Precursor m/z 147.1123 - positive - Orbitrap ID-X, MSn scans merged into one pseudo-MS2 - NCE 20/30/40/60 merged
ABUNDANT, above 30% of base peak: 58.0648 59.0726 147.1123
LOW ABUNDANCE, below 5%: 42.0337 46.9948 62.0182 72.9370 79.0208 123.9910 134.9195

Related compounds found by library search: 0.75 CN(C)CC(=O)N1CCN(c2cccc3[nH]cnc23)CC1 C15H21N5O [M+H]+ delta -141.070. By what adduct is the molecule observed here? [M+H]+. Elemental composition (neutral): C6H15N2O2+. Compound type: Organic acids and derivatives > Carboxylic acids and derivatives > Amino acids, peptides, and analogues. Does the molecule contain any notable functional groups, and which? carboxylic acid. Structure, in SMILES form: C[N+](C)(C)NCCC(=O)O. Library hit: Mildronate.
